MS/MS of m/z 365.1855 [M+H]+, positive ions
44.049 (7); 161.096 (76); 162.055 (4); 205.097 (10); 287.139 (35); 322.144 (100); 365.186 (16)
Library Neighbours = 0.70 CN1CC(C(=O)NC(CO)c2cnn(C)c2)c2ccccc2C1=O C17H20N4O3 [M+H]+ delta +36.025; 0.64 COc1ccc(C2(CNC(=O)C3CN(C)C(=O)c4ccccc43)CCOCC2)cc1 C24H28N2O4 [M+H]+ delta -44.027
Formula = C22H24N2O3
Precursor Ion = C22H25N2O3+
Fragments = 322.144 C20H20NO3+; 287.139 C16H19N2O3+; 205.097 C11H13N2O2+; 161.096 C11H13O+; 44.049 C2H6N+
Smiles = COc1ccccc1C1(CNC(=O)C2CN(C)C(=O)c3ccccc32)CC1
Instrument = Orbitrap ID-X
Collision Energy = 15% (normalized)
